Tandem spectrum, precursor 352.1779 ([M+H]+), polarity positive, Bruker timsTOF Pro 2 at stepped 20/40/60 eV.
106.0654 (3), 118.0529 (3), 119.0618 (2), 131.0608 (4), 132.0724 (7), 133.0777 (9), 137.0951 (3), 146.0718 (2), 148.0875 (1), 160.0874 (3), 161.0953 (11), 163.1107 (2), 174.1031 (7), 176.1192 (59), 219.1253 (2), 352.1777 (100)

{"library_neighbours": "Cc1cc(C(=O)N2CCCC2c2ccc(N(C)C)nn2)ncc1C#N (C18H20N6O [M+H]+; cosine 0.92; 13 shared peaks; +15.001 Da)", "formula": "C19H21N5O2", "fragments": "176.1192 C10H14N3+; 174.1031 C10H12N3+; 133.0777 C8H9N2+", "smiles": "CN(C)c1ccc(C2CCCN2C(=O)COc2ccccc2C#N)nn1"}
